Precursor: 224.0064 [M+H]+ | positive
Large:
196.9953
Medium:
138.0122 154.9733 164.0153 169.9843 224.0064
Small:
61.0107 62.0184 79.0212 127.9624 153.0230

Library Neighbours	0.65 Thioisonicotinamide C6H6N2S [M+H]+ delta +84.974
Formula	C7H5N5S2
Fragments	196.9953 C6H5N4S2+, 169.9843 C5H4N3S2+, 154.9733 C5H3N2S2+
Instrument	Orbitrap ID-X
Collision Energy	45% (normalized)
